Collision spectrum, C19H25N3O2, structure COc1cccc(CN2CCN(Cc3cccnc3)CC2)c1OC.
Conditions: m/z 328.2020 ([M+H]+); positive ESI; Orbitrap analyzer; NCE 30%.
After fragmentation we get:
strong (>30%): 136.052 151.075 [C9H11O2+]
medium (5-30%): 244.134 328.203 [C19H26N3O2+]
weak (<5%): 121.064 [C8H9O+] 176.118 [C10H14N3+]
